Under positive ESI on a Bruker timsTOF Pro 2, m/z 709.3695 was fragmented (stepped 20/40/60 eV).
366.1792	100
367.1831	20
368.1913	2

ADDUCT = [2M+Na]+
FORMULA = C19H25N3O3
PRECURSOR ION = C38H50N6NaO6+
